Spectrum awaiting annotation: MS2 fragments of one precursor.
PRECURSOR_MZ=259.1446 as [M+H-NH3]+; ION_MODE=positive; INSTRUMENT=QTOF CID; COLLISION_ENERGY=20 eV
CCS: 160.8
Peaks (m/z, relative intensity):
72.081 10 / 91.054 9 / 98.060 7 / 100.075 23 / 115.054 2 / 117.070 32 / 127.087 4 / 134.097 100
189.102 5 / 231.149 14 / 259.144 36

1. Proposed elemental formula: C15H21N3O2
2. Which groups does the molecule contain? amide; urea; benzene ring
3. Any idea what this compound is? 2,2-dimethyl-3-{[(2-phenylcyclopropyl)carbamoyl]amino}propanamide
4. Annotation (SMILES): CC(C)(CNC(=O)NC1CC1c1ccccc1)C(N)=O
